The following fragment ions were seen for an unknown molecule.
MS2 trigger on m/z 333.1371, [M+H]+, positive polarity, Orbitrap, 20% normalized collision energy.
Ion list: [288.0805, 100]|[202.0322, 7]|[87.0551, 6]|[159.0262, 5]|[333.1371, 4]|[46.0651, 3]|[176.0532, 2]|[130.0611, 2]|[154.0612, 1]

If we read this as [M+H]+, the neutral should be 333.1371 - 1.0073 = 332.1298 Da.
Even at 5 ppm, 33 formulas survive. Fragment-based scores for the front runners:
C13H18F2N4O4 +0.6 ppm, 94%
C9H23ClFN6O2P +1.7 ppm, 93%
C16H20N4O2S -2.6 ppm, 100%
C10H19F3N4O5 -2.8 ppm, 99%
C8H22ClFN8OS -3.5 ppm, 94%
Preferred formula C16H20N4O2S -- -2.6 ppm, RDBE 9, strongest fragment support.
Main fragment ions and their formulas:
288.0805 C14H14N3O2S+, loss of dimethylamine or ethylamine (C2H7N)
202.0322 C11H8NOS+, loss of C5H13N3O
159.0262 C10H7S+, loss of C6H14N4O2
87.0551 C3H7N2O+, loss of C13H14N2OS
Parts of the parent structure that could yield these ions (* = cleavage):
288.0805 *C(CNC(=O)N1CCNC1=O)c1csc2ccccc12
202.0322 *C(=O)NCC(*)c1csc2ccccc12
159.0262 *CC(*)c1csc2ccccc12
87.0551 *N1CCNC1=O
The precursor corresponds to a C16H20N4O2S species with structure N(C)(C)C(CNC(=O)N1CCNC1=O)c1csc2ccccc12.
